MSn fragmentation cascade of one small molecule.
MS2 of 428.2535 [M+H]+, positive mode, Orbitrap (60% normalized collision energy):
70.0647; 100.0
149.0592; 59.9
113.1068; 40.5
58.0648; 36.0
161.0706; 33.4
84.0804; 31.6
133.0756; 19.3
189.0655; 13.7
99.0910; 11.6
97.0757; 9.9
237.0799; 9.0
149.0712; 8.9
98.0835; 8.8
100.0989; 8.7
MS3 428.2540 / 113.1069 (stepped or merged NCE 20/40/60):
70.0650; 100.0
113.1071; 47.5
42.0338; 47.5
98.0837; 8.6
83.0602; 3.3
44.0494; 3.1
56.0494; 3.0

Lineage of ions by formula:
C24H34N3O4+, minus C18H21NO4 gives C6H13N2+
1. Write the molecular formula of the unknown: C24H33N3O4
2. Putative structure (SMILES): CC1Oc2ccccc2OC1C(=O)N1CCC(OCC#CCN2CCN(C)CC2)CC1
